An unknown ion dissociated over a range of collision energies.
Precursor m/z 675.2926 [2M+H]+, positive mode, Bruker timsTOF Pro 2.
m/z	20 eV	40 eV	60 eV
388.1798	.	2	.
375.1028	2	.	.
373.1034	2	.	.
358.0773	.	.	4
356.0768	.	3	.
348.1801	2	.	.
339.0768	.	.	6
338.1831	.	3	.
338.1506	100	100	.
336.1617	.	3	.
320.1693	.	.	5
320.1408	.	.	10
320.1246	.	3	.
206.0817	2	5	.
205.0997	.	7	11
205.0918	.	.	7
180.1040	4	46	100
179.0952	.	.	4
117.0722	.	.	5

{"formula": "C19H19N3O3", "smiles": "N#Cc1cccc(CNC(=O)N2CCOC(c3cccc(O)c3)C2)c1"}
